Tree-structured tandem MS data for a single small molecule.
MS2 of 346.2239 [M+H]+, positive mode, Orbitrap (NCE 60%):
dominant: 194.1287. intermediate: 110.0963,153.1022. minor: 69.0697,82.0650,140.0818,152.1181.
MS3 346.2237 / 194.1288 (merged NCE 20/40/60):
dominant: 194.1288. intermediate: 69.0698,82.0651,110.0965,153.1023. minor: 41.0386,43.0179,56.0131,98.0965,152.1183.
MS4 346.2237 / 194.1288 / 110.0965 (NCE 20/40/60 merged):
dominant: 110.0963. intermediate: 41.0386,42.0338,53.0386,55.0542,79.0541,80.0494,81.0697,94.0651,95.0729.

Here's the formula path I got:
C18H28N5O2+, minus C8H12N2O gives C10H16N3O+, minus C3H4N2O gives C7H12N+
- Formula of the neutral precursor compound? C18H27N5O2
- Tentative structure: Cc1nc(CN2CCC(COc3ccc(C(C)(C)C)nn3)CC2)no1
